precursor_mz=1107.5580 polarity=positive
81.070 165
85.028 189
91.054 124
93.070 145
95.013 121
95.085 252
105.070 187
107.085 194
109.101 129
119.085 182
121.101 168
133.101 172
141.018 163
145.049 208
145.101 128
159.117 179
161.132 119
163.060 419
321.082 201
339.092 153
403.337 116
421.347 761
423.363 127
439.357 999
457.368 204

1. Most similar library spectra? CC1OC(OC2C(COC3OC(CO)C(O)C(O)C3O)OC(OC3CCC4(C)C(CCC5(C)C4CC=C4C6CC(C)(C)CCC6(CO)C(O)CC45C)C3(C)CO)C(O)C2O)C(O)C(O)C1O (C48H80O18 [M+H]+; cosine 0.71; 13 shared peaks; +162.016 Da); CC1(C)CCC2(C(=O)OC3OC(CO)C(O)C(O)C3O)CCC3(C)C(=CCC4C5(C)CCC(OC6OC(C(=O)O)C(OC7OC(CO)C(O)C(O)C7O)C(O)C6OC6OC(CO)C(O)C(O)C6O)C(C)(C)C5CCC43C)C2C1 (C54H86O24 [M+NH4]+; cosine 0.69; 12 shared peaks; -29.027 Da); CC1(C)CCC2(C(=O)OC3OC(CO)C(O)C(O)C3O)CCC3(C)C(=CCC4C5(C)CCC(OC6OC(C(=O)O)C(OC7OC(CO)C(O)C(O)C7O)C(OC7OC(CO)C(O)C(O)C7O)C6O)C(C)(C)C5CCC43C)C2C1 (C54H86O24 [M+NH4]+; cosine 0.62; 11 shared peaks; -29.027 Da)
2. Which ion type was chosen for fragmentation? [M+H]+
3. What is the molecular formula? C53H86O24
4. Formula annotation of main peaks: 339.092 C12H19O11+; 321.082 C12H17O10+; 163.060 C6H11O5+; 145.049 C6H9O4+; 141.018 C6H5O4+; 95.013 C5H3O2+; 85.028 C4H5O2+
5. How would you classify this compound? Lipids and lipid-like molecules > Prenol lipids > Terpene glycosides
6. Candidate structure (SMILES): CC12CCC3C(C)(CO)C(OC4OC(C(=O)O)C(O)C(O)C4OC4OC(CO)C(O)C(O)C4O)CCC3(C)C1CC=C1C3CC(C)(C)C(O)C(OC4OCC(O)C(OC5OC(CO)C(O)C(O)C5O)C4O)C3(C)CCC12C
7. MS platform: Orbitrap ID-X
8. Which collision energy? merged NCE 15/20/60
